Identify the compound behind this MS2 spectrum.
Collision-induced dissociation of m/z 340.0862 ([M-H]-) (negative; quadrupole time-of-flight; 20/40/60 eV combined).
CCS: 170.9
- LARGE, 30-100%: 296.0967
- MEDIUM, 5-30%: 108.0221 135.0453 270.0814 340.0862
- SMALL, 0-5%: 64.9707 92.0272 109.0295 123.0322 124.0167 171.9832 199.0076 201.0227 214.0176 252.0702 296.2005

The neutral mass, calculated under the [M-H]- assumption, is 340.0862 + 1.0073 = 341.0935 Da.
Against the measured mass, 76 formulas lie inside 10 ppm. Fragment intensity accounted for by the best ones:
C15H19NO6S +0.5 ppm, 98%
C13H21F2NO3S2 +1.1 ppm, 95%
C17H16N3O3P +1.6 ppm, 96%
C8H14ClF2N9O2 +2.3 ppm, 95%
C12H20FNO7S -2.9 ppm, 95%
Fragments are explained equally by C15H19NO6S and C17H16N3O3P; identified formula C15H19NO6S (+0.5 ppm, RDBE 7).
Fragment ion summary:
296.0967 C14H18NO4S-, loss of carbon dioxide (CO2)
270.0814 C12H16NO4S-, loss of C3H2O2
201.0227 C8H9O4S-, loss of C7H9NO2
135.0453 C8H7O2-, loss of C7H11NO4S
108.0221 C6H4O2-, loss of C9H14NO4S
This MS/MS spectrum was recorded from O=C(O)CC1CCCCN1S(=O)(=O)c1cccc2c1OCCO2, which has the formula C15H19NO6S.
